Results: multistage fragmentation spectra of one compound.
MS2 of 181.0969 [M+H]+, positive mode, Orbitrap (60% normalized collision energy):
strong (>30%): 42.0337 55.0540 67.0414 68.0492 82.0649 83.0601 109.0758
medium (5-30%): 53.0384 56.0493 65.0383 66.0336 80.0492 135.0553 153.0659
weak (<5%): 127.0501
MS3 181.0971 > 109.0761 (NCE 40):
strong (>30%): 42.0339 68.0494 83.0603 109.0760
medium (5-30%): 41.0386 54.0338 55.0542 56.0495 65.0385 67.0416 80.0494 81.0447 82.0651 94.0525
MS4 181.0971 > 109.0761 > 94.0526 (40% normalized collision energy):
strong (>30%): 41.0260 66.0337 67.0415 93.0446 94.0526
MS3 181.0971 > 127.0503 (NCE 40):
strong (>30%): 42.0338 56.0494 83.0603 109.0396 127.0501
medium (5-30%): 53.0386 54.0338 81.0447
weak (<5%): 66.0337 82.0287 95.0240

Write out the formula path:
C9H13N2O2+ -(C3H4O2)-> C6H9N2+ -(CH3)-> C5H6N2+
C9H13N2O2+ -(C4H6)-> C5H7N2O2+
Formula	C9H12N2O2
Smiles	Cn1ncc(C2CCC2)c1C(=O)O
Name	4-cyclobutyl-1-methyl-1H-pyrazole-5-carboxylic acid
